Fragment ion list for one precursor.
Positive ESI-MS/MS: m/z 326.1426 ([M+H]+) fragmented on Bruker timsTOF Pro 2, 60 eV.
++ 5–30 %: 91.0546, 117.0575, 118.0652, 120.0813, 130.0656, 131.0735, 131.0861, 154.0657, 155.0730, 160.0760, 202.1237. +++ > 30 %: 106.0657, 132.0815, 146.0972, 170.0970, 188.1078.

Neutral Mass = 325.1348
Precursor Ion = C16H24NO4S+
Formula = C16H23NO4S
Rdbe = 6
Name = 2-(2-hydroxypropanesulfonyl)-1-(2-methyl-1,2,3,4-tetrahydroquinolin-1-yl)propan-1-one
Smiles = CC(O)CS(=O)(=O)C(C)C(=O)N1c2ccccc2CCC1C
